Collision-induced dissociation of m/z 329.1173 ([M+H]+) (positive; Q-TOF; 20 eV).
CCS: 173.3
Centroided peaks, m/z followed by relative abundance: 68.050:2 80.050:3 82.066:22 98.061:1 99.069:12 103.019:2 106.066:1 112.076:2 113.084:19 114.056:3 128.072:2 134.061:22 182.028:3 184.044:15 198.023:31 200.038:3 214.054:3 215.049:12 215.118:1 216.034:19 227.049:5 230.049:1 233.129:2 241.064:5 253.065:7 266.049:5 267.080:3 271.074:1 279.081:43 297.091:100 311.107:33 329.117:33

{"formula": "C14H20N2O5S", "smiles": "CNC(=O)c1ccc(S(=O)(=O)N2CC(OC)CC2CO)cc1"}
